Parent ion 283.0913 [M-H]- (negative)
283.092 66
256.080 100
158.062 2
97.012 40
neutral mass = 284.0983
formula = C16H16N2OS
precursor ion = C16H15N2OS-
fragments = 256.080 C15H14NOS-, 97.012 C5H5S-
smiles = Cc1ccc(C(=O)Nc2ccc(C(C)(C)C#N)cc2)s1
instrument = Bruker timsTOF Pro 2
collision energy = 20/40/60 eV combined
ccs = 175.7
